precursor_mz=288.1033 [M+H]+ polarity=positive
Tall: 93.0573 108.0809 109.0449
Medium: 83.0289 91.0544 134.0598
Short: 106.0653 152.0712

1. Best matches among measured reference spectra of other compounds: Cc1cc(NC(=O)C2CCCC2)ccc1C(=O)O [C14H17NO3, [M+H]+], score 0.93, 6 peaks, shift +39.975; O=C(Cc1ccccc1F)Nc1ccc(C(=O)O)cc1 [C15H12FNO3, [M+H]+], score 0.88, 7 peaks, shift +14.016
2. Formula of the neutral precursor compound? C16H14FNO3
3. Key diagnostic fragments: 109.0449 = fluorobenzyl; 91.0544 = benzyl/tropylium
4. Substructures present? carboxylic acid, amide, benzene ring, aryl fluoride
5. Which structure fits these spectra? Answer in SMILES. Cc1cc(C(=O)O)ccc1NC(=O)Cc1ccccc1F
6. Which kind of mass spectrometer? Bruker timsTOF Pro 2
7. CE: 40 eV
8. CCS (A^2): 165.7
